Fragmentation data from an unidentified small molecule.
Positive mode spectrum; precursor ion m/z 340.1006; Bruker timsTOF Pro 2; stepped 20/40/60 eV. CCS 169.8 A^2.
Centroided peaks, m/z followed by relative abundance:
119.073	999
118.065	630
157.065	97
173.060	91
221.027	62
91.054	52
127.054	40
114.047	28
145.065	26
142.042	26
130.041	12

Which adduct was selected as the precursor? [M+H]+. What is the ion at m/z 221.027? C11H9O3S+. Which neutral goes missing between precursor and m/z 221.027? C8H9N. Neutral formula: C19H17NO3S. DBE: 12. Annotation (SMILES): COc1ccc(S(=O)(=O)N2CCc3ccccc32)c2ccccc12.
